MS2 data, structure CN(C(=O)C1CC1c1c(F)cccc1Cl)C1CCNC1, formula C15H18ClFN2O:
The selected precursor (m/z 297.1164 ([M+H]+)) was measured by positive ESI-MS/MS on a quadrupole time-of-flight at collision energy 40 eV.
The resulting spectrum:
70.066 3, 73.077 3, 101.108 18, 133.046 51, 134.054 100, 143.007 38, 149.016 6, 161.041 3, 162.049 47, 169.022 47, 197.018 53.
CCS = 169.9
